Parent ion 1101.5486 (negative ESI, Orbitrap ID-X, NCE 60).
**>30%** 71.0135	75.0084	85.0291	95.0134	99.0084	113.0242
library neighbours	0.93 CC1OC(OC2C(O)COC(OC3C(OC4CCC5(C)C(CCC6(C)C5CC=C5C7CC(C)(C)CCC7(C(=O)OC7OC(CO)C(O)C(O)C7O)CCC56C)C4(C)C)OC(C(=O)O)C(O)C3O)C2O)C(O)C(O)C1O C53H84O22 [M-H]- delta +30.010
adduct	[M-H]-
formula	C54H86O23
fragments	113.0242 C5H5O3-, 99.0084 C4H3O3-, 95.0134 C5H3O2-, 85.0291 C4H5O2-, 75.0084 C2H3O3-, 71.0135 C3H3O2-
np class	Terpenoids > Triterpenoids > Oleanane triterpenoids
groups	carboxylic acid, ester, alcohol, glycoside
smiles	CC1OC(OC2C(C(=O)O)OC(OC3CCC4(C)C(CCC5(C)C4CC=C4C6CC(C)(C)CCC6(C(=O)OC6OC(CO)C(O)C(O)C6O)CCC45C)C3(C)C)C(OC3OC(CO)C(O)C(O)C3O)C2O)C(O)C(O)C1O
reported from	Schefflera arboricola
